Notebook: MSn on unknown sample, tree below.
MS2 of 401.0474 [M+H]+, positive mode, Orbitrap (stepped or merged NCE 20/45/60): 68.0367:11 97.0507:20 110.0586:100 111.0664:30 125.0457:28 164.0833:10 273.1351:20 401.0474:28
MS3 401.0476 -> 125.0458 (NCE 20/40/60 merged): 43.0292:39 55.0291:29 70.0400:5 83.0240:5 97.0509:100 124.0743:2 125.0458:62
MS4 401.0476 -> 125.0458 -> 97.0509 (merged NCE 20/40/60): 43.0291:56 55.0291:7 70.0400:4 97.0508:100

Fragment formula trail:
C14H18IN4O2+ -(C10H13IO)-> C4H5N4O+ -(CO)-> C3H5N4+
Question: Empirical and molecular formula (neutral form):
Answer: C14H17IN4O2
Question: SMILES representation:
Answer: COc1cc(C(C)C)c(Oc2cnc(N)nc2N)cc1I
